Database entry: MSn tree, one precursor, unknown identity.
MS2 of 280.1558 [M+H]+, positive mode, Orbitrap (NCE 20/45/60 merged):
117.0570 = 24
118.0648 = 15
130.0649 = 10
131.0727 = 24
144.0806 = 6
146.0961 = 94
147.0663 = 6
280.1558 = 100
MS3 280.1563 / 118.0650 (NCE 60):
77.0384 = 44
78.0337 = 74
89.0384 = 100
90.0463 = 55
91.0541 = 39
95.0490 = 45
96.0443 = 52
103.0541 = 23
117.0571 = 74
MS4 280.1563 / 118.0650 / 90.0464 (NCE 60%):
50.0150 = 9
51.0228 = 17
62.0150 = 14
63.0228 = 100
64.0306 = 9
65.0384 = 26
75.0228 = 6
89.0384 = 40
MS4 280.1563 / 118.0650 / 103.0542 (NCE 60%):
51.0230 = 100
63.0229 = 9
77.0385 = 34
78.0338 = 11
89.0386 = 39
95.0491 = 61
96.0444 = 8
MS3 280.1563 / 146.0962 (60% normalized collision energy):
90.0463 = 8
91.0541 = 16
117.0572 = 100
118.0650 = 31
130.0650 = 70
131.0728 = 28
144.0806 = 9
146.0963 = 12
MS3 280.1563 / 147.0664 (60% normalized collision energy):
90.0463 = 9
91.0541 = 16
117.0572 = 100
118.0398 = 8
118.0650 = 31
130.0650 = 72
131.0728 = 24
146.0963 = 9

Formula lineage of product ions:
C16H18N5+, minus C8H10N4 gives C8H8N+, minus CH2N gives C7H6+
C16H18N5+, minus C8H10N4 gives C8H8N+, minus HN gives C8H7+
C16H18N5+, minus C6H6N4 gives C10H12N+
C16H18N5+, minus C9H11N gives C7H7N4+
Formula	C16H17N5
Smiles	c1ccc(C2CCN(c3ncnc4[nH]ccc34)CC2)nc1
